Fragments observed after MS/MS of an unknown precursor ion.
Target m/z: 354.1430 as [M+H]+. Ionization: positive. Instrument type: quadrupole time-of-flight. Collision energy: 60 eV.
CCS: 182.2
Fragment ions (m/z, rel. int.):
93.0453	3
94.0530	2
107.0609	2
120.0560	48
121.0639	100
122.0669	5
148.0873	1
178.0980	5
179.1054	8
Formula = C17H18F3N3O2
Smiles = c1(C(=O)N2CC(O)CC2c2cccc(C(F)(F)F)c2)cc(C)nn1C
Name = 1-(1,3-dimethyl-1H-pyrazole-5-carbonyl)-5-[3-(trifluoromethyl)phenyl]pyrrolidin-3-ol
